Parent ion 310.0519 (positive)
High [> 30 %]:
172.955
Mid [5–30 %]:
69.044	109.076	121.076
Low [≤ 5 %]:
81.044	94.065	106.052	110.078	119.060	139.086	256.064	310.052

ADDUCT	[M+H]+
CANDIDATE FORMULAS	C8H17ClFNO6S (-0.9 ppm), C12H18Cl2NO2P (-1.9 ppm), C17H8FNO4 (+2.9 ppm), C14H13Cl2N3O (+3.4 ppm), C13H7N7OS (+4.4 ppm); 34 CHNOPSFCl formulas within 5 ppm
FORMULA	C14H13Cl2N3O
NAME	1-{[1-(2,4-dichlorobenzoyl)azetidin-3-yl]methyl}-1H-imidazole
SMILES	n1ccn(CC2CN(C(=O)c3ccc(Cl)cc3Cl)C2)c1
INSTRUMENT	Orbitrap ID-X
COLLISION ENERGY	NCE 45%
